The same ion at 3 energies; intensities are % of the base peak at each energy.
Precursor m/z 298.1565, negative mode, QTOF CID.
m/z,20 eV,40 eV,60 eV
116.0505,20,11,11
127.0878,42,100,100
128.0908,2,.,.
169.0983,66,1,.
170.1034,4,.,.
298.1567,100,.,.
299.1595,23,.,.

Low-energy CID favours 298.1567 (C17H20N3O2-), whereas high-energy CID favours 127.0878 (C6H11N2O-).
Adduct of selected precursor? [M-H]-
Top-ranked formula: C17H21N3O2
So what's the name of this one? 1-[3-(1H-indol-3-yl)propanoyl]piperidine-3-carboxamide
Which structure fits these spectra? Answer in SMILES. NC(=O)C1CCCN(C(=O)CCc2c[nH]c3ccccc23)C1
